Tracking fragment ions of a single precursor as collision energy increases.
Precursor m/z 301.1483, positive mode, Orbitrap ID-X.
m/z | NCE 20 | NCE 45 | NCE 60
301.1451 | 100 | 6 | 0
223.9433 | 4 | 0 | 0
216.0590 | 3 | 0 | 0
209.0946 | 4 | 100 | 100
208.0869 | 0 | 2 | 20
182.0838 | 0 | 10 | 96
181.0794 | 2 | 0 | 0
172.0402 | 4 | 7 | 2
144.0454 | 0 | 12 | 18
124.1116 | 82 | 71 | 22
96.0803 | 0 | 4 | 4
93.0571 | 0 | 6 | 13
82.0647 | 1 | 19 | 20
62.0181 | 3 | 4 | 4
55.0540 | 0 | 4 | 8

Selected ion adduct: [M+H]+
Chemical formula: C16H20N4S
Molecular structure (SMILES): CC1CC(Nc2nc(-c3ccccc3)ns2)CN1C1CC1
